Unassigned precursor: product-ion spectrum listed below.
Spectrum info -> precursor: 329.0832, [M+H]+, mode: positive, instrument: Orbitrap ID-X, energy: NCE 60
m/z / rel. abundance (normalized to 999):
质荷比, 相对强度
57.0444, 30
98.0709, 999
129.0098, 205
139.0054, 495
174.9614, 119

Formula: C13H17ClN4O2S
Smiles: Cc1nc(C)n(C(C)CNS(=O)(=O)c2ccc(Cl)cc2)n1
